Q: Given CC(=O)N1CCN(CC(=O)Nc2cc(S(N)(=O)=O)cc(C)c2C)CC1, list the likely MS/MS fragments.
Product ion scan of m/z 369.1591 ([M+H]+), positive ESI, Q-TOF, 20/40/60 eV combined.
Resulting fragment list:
strong (>30%): 99.092 141.103 327.149 369.160
medium (5-30%): 70.065 84.069 86.060 112.076
weak (<5%): 82.066 329.147
